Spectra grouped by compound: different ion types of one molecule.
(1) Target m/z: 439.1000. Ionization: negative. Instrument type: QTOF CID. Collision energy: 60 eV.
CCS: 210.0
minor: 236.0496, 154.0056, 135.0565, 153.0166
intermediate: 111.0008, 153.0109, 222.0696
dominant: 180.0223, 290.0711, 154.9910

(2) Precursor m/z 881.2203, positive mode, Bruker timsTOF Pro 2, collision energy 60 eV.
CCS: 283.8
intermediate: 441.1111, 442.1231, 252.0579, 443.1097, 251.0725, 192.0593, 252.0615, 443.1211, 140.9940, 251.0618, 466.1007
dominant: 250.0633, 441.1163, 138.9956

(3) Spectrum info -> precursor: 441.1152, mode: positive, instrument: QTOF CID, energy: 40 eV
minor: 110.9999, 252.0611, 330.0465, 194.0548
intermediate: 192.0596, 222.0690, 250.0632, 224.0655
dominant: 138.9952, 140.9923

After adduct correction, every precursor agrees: 440.1073 from 439.1000 as [M-H]-; 440.1065 from 881.2203 as [2M+H]+; 440.1079 from 441.1152 as [M+H]+.
What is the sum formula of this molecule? C22H21ClN4O2S. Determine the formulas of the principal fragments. from the [M+H]+ precursor, 250.0632 C13H13ClNO2+; 192.0596 C9H10N3S+; 138.9952 C7H4ClO+; 110.9999 C6H4Cl+. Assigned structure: O=C(Nc1nnc(Cc2ccccc2)s1)C1CCCN(C(=O)c2ccc(Cl)cc2)C1.
